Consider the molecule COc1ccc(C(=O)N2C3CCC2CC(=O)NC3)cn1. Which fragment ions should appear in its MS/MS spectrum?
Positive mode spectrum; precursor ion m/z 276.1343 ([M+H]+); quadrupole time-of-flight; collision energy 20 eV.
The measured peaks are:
{[276.1343,0.553] C14H18N3O3+,[259.1123,0.094],[258.1241,0.088] C14H16N3O2+,[234.1240,0.356] C12H16N3O2+,[216.1141,0.038] C12H14N3O+,[136.0397,1.000] C7H6NO2+,[123.0921,0.271] C7H11N2+,[82.0647,0.036] C5H8N+}
Ion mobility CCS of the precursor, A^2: 163.0
